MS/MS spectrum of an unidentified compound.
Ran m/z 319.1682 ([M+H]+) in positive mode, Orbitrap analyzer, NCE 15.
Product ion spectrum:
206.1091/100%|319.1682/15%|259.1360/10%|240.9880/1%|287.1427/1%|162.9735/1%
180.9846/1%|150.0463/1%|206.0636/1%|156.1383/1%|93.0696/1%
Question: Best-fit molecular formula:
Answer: C15H19FN6O
Question: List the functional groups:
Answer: methoxy; piperidine; pyrrolidine; pyrimidine; aryl fluoride
Question: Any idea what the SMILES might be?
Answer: COCc1cn(C2CC3CCC(C2)N3c2ncc(F)cn2)nn1
